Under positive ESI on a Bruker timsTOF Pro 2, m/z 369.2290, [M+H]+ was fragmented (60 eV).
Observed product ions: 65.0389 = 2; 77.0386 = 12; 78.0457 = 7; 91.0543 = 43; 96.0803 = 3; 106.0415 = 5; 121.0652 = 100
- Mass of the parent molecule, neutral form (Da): 368.2212
- What's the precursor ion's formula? C21H29N4O2+
- What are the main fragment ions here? 121.0652 C8H9O+; 106.0415 C5H4N3+; 96.0803 C6H10N+; 91.0543 C7H7+; 78.0457 C6H6+; 77.0386 C6H5+
- The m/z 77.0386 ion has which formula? C6H5+
- Neutral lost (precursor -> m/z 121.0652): C13H20N4O
- Motif-indicating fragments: 91.0543 = benzyl/tropylium; 77.0386 = phenyl
- Determine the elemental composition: C21H28N4O2
- Total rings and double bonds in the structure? 10
- Which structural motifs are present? amide; methoxy; tertiary amine; benzene ring; pyrimidine
- Structure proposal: COc1cccc(CN2CCCC(N(Cc3cncnc3)C(C)=O)CC2)c1
